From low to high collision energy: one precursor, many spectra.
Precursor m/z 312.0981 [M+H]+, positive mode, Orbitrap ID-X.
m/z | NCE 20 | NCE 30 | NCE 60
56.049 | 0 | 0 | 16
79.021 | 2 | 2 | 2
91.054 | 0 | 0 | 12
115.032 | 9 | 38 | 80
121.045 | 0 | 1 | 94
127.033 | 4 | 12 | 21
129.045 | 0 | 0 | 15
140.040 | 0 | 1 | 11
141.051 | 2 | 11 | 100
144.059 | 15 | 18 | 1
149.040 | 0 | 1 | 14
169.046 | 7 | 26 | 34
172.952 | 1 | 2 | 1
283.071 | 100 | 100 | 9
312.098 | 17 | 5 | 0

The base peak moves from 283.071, C13H13F2N2OS+, at the lowest energy to 141.051, C8H7F2+, at the highest.
Major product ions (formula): 283.071 C13H13F2N2OS+; 169.046 C9H7F2O+; 149.040 C9H6FO+; 144.059 C5H10N3S+; 141.051 C8H7F2+; 140.040 C6H8N2S+; 127.033 C5H7N2S+; 121.045 C8H6F+
Identify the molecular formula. C14H15F2N3OS
Structure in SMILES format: NCCc1c[nH]c(=S)n1C1COc2c(F)cc(F)cc2C1
Common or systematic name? Etamicastat
